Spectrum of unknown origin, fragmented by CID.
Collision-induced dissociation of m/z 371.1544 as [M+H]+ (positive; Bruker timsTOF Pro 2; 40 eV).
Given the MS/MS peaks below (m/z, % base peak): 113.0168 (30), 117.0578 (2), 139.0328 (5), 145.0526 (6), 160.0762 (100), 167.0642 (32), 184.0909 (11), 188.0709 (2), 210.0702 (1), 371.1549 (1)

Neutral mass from [M+H]+: 371.1544 - 1.0073 = 370.1471 Da.
For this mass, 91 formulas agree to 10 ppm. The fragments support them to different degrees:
C12H22N10S2 +0.2 ppm, 100%
C16H23FN4O3S -1.0 ppm, 100%
C19H22N4O2S +2.1 ppm, 100%
C14H23ClN8S +4.4 ppm, 100%
Candidates C19H22N4O2S and C12H22N10S2 share identical fragment coverage; final call C19H22N4O2S (+2.1 ppm, RDBE 11).
Fragment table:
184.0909 C8H14N3S+, loss of C11H9NO2
167.0642 C8H11N2S+, loss of C11H12N2O2
160.0762 C10H10NO+, loss of C9H13N3OS
139.0328 C6H7N2S+, loss of C13H16N2O2
113.0168 C4H5N2S+, loss of C15H18N2O2
Fragment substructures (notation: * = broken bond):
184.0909 *NC1CCN(c2nccs2)CC1
167.0642 *C1CCN(c2nccs2)CC1
160.0762 *Cc1c[nH]c2ccc(OC)cc12
Answer: 2-(5-methoxy-1H-indol-3-yl)-N-[1-(1,3-thiazol-2-yl)piperidin-4-yl]acetamide; C19H22N4O2S; c12ccc(OC)cc1c(CC(=O)NC1CCN(c3nccs3)CC1)c[nH]2
